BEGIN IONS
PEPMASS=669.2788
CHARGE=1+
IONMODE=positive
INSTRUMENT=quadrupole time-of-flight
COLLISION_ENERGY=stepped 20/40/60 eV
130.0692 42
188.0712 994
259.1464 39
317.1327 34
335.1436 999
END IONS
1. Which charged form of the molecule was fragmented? [2M+H]+
2. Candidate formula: C17H22N2O3S
3. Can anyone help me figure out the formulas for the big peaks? 188.0712 C11H10NO2+, 130.0692 C6H12NS+
4. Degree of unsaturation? 8
5. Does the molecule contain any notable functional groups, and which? amide; lactam; benzene ring
6. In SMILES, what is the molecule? CC1(C)CN(C(=O)c2ccc(N3CCCC3=O)cc2)CCS1=O
